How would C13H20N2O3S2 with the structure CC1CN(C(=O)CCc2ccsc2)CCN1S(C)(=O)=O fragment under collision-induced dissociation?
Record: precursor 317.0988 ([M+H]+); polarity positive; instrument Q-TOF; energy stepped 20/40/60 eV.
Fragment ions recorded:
HIGH [over 30%]: 179.0857 [C6H15N2O2S+] 97.0114 [C5H5S+] 111.0269 [C6H7S+] | MID [5 to 30%]: 85.0768 317.0997 [C13H21N2O3S2+] 139.0217 [C7H7OS+] 101.1080 [C5H13N2+] | LOW [up to 5%]: 100.1002 [C5H12N2+] 77.0394 122.0277 [C3H8NO2S+] 181.0831
